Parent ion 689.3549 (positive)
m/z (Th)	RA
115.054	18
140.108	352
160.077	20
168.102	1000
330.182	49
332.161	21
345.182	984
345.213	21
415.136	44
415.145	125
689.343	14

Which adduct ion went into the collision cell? [2M+H]+
What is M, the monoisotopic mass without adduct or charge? 344.1736
Molecular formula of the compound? C19H24N2O4
Groups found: carboxylic acid; amide; lactam; benzene ring
Canonical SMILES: O=C(CN1CCCCCCC1=O)NC1CC(C(=O)O)c2ccccc21
Compound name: 3-[2-(2-oxoazocan-1-yl)acetamido]-2,3-dihydro-1H-indene-1-carboxylic acid
Instrument: Bruker timsTOF Pro 2
Energy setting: stepped 20/40/60 eV
Collision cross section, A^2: 256.1
